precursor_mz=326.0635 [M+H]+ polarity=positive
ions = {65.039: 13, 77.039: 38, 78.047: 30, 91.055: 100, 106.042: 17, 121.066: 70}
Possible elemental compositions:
C11H16ClNO8 (-0.7 ppm), C13H15N3O3S2 (+2.3 ppm), C8H7F4N7O3 (+4.8 ppm), C15H11ClF3N3 (-9.6 ppm); 83 CHNOPSFCl formulas within 10 ppm
So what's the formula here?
C13H15N3O3S2
Ring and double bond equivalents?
8
Molecule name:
5-[(3-methoxyphenyl)methanesulfonyl]-N-(prop-2-en-1-yl)-1,3,4-thiadiazol-2-amine
Give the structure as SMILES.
C=CCNc1nnc(S(=O)(=O)Cc2cccc(OC)c2)s1
MS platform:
Bruker timsTOF Pro 2
Which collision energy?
60 eV
Collision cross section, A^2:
171.6
